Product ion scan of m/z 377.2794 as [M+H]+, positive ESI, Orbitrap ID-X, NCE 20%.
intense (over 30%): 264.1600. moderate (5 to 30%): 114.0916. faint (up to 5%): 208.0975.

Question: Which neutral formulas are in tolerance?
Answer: C20H38F2N2S (-0.7 ppm), C22H36N2O3 (-1.2 ppm), C16H37N6O2P (+1.5 ppm), C19H37FN2O4 (-4.3 ppm); 8 CHNOPSFCl formulas within 5 ppm
Question: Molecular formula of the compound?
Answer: C22H36N2O3
Question: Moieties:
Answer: amide; secondary amine; benzene ring
Question: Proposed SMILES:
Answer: CCOc1cc(CNC2CCC(C)CC2)ccc1OCC(=O)NC(C)(C)C
